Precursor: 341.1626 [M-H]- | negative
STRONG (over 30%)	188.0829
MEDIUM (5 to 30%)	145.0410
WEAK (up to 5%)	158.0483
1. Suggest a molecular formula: C18H22N4O3
2. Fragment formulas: 188.0829 C10H10N3O-; 158.0483 C9H6N2O-; 145.0410 C8H5N2O-
3. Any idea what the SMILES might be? CC(C)N1CC(C(=O)N(C)Cc2nc3ccccc3c(=O)[nH]2)CC1=O
4. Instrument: Bruker timsTOF Pro 2
5. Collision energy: 40 eV
6. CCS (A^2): 183.0
